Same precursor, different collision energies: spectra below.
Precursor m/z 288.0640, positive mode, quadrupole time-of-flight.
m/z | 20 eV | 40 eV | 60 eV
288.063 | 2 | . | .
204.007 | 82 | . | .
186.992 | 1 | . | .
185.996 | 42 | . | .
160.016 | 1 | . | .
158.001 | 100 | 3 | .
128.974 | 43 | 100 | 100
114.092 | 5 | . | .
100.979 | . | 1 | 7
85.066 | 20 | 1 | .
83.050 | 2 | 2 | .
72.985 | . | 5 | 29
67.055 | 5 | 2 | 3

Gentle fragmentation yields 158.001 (C6H5ClNO2+) as the main ion, while stronger fragmentation makes 128.974 (C5H2ClO2+) the main ion.
{"adduct": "[M+H]+", "fragments": "204.007 C7H7ClNO4+; 185.996 C7H5ClNO3+; 158.001 C6H5ClNO2+; 128.974 C5H2ClO2+; 85.066 C5H9O+; 72.985 C3H2Cl+", "formula": "C12H14ClNO5", "smiles": "OC(=O)CN(C(=O)c1ccc(Cl)o1)C1CCOCC1"}
